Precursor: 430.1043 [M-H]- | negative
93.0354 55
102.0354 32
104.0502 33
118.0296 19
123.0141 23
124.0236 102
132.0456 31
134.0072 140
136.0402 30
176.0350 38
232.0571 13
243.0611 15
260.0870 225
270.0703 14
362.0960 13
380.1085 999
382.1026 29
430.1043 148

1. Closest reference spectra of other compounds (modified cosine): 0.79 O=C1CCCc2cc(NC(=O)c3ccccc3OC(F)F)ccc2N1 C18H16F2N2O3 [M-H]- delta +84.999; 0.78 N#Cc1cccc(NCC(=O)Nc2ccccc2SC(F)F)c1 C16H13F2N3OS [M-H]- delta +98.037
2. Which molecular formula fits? C21H19F2N3O3S
3. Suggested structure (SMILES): O=C(NCC(=O)N1CCCC1c1nc2ccccc2s1)c1ccccc1OC(F)F
4. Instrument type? Bruker timsTOF Pro 2
5. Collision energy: 20/40/60 eV combined
6. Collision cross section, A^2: 197.9
